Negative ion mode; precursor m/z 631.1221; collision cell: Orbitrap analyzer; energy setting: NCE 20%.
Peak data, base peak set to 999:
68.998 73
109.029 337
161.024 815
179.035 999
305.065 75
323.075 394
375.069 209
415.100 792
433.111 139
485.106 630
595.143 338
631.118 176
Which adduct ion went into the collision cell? [M+Cl]-. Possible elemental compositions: C30H28O13 (-0.5 ppm), C15H33Cl2F3N8O7S (+0.8 ppm), C23H32Cl2F2N6O4S (-4.0 ppm); 463 CHNOPSFCl formulas within 5 ppm. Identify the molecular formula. C30H28O13. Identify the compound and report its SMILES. O=C1C=CC(O)(C=CC(=O)OCC2OC(Oc3ccc(O)cc3)C(O)C(OC(=O)C=CC3(O)C=CC(=O)C=C3)C2O)C=C1.
